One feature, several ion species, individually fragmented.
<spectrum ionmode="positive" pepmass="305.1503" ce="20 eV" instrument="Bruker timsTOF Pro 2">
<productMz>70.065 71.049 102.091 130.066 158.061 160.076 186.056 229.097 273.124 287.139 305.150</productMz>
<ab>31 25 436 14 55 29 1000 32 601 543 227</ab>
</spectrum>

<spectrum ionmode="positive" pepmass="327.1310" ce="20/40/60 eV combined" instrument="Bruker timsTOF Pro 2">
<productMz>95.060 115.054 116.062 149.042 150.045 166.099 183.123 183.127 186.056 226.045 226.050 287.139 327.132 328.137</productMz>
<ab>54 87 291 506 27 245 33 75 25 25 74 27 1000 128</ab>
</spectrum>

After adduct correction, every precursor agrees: 304.1430 from 305.1503 as [M+H]+; 304.1418 from 327.1310 as [M+Na]+.
- Assigned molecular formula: C16H20N2O4
- Which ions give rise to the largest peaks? from the [M+H]+ precursor, 287.139 C16H19N2O3+, 273.124 C15H17N2O3+, 186.056 C11H8NO2+, 158.061 C10H8NO+, 102.091 C5H12NO+
- Canonical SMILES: COCC(O)CN(C)C(=O)c1ncoc1-c1ccc(C)cc1
